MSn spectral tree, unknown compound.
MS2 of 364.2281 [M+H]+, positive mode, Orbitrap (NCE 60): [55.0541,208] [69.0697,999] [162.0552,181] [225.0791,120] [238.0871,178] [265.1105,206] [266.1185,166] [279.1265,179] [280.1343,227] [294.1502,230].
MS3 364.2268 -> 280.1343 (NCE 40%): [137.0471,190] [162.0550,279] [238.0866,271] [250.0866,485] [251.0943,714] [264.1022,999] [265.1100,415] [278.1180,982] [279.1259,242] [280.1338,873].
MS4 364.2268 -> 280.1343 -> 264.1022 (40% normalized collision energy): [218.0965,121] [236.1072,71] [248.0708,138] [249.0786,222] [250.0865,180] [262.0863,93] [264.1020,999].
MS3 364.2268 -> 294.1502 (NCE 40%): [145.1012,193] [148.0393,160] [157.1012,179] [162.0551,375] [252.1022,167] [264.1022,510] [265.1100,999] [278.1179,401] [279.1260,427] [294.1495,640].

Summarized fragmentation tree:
C24H30NO2+ -(C6H12)-> C18H18NO2+ -(CH4)-> C17H14NO2+
C24H30NO2+ -(C5H10)-> C19H20NO2+
Question: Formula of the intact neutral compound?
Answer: C24H29NO2
Question: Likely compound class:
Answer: Benzenoids > Tetralins
Question: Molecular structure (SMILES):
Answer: c1(C)cc2c(cc1C1(c3ccc(C(=O)O)cn3)CC1)C(C)(C)CCC2(C)C
